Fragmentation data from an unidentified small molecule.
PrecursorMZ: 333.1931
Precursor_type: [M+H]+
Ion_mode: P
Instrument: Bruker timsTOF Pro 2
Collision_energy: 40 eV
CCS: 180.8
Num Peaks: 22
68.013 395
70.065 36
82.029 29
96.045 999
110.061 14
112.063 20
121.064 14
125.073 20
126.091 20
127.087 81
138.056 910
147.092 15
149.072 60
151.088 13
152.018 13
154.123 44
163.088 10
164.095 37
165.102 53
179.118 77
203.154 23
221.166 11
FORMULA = C17H24N4O3
GROUPS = amide; methoxy; pyrrolidine; pyrazole
SMILES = CCc1noc(C)c1C(=O)N1CCCC1c1c(C)nn(C)c1OC
